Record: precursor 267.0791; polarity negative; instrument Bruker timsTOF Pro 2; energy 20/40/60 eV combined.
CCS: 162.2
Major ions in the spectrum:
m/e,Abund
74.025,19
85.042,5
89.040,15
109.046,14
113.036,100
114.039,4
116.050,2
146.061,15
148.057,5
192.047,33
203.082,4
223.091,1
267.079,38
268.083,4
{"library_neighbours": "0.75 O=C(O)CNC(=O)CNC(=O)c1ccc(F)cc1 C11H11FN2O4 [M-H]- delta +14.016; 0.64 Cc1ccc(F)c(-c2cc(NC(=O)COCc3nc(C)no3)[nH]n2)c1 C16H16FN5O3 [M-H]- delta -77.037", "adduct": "[M-H]-", "formula": "C12H13FN2O4", "smiles": "Cc1ccc(F)c(C(=O)NCC(=O)NCC(=O)O)c1", "name": "2-{2-[(2-fluoro-5-methylphenyl)formamido]acetamido}acetic acid"}
